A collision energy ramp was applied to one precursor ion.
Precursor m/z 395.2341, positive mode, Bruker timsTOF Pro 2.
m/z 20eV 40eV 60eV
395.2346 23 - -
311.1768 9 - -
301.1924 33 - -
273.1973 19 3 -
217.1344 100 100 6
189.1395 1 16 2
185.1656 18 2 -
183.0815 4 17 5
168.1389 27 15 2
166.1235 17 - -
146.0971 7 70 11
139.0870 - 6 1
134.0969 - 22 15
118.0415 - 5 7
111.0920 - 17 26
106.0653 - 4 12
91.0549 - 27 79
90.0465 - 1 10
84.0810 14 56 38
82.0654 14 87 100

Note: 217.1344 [C13H17N2O+] is the top peak at low CE, replaced by 82.0654 [C5H8N+] once the energy is high.
1. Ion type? [M+H]+
2. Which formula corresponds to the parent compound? C24H30N2O3
3. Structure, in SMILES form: CC(C)CC(=O)N1CCC(NC(=O)C(Oc2ccccc2)c2ccccc2)CC1
